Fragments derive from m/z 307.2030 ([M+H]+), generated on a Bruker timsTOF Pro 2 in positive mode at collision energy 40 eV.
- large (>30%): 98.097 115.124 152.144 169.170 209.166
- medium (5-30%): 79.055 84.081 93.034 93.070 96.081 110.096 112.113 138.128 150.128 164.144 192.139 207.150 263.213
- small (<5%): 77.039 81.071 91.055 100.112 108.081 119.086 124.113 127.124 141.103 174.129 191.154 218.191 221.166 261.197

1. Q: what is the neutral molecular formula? C17H26N2O3
2. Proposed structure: O=C(O)C1(C(=O)NCC2CCCN(CC3CC3)C2)CC=CC1
